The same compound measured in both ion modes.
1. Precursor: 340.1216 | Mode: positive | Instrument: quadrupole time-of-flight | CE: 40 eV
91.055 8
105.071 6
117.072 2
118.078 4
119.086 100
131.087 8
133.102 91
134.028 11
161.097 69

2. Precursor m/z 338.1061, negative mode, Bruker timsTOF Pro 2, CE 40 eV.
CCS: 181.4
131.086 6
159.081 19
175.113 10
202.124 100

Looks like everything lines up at 339.1143 from 340.1216 as [M+H]+, 339.1134 from 338.1061 as [M-H]- neutral.
formula	C16H21NO5S
fragments	from the [M-H]- precursor, 202.124 C13H16NO-; 175.113 C12H15O-; 159.081 C11H11O-; 131.086 C10H11-
smiles	Cc1cc(C)cc(CCC(=O)N2CCS(=O)(=O)CC2C(=O)O)c1
